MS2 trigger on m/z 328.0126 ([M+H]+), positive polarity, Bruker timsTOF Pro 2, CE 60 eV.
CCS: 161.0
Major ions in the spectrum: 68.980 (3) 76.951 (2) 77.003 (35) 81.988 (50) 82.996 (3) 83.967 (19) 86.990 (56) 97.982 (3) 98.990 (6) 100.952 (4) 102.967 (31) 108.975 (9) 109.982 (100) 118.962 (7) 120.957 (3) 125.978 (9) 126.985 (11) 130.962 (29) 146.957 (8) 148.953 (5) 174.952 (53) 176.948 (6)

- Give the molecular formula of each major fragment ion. 174.952 C5H3O3S2+; 146.957 C4H3O2S2+; 130.962 C4H3OS2+; 118.962 C3H3OS2+; 109.982 C5H2OS+; 108.975 C5HOS+; 102.967 C3H3S2+; 81.988 C4H2S+
- What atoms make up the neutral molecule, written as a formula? C10H11F2NO5S2
- Structure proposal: C(=O)(O)CCCNC(=O)c1sccc1S(=O)(=O)C(F)F
